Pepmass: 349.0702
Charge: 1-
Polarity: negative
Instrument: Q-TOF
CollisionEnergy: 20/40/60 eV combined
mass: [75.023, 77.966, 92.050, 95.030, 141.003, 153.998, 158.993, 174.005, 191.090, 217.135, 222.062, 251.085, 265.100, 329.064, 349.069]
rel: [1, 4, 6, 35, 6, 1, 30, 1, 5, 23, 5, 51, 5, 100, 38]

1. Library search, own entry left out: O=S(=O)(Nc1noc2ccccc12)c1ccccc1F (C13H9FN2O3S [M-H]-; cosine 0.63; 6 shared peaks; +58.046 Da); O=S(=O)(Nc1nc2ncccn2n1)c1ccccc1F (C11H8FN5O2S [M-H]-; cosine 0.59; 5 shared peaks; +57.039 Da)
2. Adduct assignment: [M-H]-
3. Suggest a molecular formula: C13H19FN2O4S2
4. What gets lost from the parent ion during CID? FH (hydrogen fluoride) to 329.064
5. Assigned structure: CS(=O)(=O)NCC1CCCCN1S(=O)(=O)c1ccccc1F
6. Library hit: N-{[1-(2-fluorobenzenesulfonyl)piperidin-2-yl]methyl}methanesulfonamide
